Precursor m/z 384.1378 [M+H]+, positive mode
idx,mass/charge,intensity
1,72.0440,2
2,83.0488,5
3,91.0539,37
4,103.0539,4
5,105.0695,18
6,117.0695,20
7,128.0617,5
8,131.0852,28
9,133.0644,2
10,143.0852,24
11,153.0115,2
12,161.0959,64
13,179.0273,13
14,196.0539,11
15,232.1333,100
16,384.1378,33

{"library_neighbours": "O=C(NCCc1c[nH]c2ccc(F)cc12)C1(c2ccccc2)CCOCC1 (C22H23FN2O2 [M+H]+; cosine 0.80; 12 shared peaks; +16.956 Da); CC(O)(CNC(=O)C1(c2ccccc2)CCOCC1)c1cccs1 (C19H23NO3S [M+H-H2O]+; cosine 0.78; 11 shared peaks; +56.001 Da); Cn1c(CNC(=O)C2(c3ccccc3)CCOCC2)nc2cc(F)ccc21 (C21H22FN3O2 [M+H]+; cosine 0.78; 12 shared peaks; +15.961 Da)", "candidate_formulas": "C20H21N3O3S (+0.4 ppm), C16H24ClF2NO5 (-1.5 ppm), C14H27Cl2N5OS (-2.1 ppm), C17H28ClF2NS2 (-3.8 ppm); 60 CHNOPSFCl formulas within 5 ppm", "formula": "C20H21N3O3S", "fragments": "232.1333 C14H18NO2+; 161.0959 C11H13O+; 143.0852 C11H11+; 131.0852 C10H11+; 91.0539 C7H7+", "smiles": "C1(C(=O)NCCn2cnc3ccsc3c2=O)(c2ccccc2)CCOCC1", "instrument": "Orbitrap ID-X", "collision_energy": "stepped or merged NCE 20/30/60"}
